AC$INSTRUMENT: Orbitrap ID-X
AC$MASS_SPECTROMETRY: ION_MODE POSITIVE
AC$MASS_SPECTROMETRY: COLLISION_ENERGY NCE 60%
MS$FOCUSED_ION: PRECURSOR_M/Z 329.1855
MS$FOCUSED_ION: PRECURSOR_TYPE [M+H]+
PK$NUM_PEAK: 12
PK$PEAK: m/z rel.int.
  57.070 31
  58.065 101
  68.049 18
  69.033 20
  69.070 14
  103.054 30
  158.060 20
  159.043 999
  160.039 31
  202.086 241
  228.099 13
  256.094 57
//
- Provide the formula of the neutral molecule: C19H24N2O3
- Assigned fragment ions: 202.086 C12H12NO2+; 160.039 C9H6NO2+; 159.043 C10H7O2+; 58.065 C3H8N+; 57.070 C4H9+
- Substructures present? amide; tertiary amine; benzene ring; piperidine; furan
- What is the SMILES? CCN1CCC2(CC1)OCCN2C(=O)c1oc2ccccc2c1C
